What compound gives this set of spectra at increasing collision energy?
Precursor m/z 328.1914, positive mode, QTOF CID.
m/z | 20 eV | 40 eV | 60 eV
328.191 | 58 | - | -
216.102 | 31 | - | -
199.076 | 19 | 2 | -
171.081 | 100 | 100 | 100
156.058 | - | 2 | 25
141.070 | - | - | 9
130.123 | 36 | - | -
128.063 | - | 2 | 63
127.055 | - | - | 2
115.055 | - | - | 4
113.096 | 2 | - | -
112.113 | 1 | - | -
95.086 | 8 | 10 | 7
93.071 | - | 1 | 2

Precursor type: [M+H]+. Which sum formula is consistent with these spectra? C20H25NO3. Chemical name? 2-(7-methoxynaphthalen-1-yl)-N-[(1s,4s)-4-(hydroxymethyl)cyclohexyl]acetamide. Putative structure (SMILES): c12cccc(CC(=O)NC3CCC(CO)CC3)c1cc(OC)cc2.
